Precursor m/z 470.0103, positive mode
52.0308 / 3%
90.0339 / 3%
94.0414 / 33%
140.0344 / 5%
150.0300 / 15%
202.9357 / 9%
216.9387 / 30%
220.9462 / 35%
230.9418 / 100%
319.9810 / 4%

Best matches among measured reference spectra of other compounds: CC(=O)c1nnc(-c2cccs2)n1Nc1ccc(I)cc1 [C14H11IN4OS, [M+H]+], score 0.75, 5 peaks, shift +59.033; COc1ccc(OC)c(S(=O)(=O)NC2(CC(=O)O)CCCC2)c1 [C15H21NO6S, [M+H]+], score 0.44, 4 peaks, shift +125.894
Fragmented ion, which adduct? [M]+
Write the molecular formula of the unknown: C19H13IN5O2+
Assign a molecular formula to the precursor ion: C19H13IN5O2+
Class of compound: Organoheterocyclic compounds > Azoles > Tetrazoles
Report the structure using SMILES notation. O=[N+]([O-])c1ccc(-[n+]2nc(-c3ccccc3)nn2-c2ccc(I)cc2)cc1
Structure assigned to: Iodonitrotetrazolium
Instrument: Orbitrap ID-X
Collision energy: 30% (normalized)
